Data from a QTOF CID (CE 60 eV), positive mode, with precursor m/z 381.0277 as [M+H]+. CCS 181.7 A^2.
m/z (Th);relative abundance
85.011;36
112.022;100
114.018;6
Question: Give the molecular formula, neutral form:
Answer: C16H17BrN2O2S
Question: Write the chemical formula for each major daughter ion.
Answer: 112.022 C5H6NS+
Question: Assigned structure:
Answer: Cc1ncsc1CN1CC(C(=O)O)C(c2ccc(Br)cc2)C1
